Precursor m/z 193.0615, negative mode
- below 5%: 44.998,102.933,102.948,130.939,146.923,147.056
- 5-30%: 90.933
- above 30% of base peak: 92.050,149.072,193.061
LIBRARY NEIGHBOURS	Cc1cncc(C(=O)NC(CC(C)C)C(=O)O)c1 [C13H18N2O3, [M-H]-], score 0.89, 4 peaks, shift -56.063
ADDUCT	[M-H]-
FORMULA	C9H10N2O3
FRAGMENTS	149.072 C8H9N2O-; 92.050 C6H6N-
NEUTRAL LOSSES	CO2 (carbon dioxide) to 149.072
NP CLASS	Amino acids and Peptides; Small peptides; Aminoacids
SMILES	Nc1ccc(C(=O)NCC(=O)O)cc1
NAME	4-Aminohippuric acid
INSTRUMENT	Orbitrap ID-X, MSn scans merged into one pseudo-MS2
COLLISION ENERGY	stepped or merged NCE 20/30/40/60
